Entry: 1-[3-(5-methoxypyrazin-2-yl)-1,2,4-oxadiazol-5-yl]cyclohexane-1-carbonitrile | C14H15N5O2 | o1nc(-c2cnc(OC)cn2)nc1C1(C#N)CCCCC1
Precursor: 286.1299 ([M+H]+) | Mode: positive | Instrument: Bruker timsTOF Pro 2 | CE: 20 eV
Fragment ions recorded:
[79.0551:4] = C6H7+ / [81.0709:45] = C6H9+ / [91.0549:3] = C7H7+ / [108.0816:100] = C7H10N+ / [151.0621:28] = C6H7N4O+ / [286.1305:44] = C14H16N5O2+
CCS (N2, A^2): 172.6
